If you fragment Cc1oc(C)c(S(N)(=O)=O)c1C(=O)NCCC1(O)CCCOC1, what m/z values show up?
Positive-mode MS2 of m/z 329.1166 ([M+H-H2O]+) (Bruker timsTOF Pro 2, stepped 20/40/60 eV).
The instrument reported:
110.0610 17 C6H8NO+
110.0969 12 C7H12N+
111.0813 15 C7H11O+
128.1078 56 C7H14NO+
139.0401 16 C7H7O3+
202.0175 100 C7H8NO4S+
312.0916 8 C14H18NO5S+
329.1167 48 C14H21N2O5S+
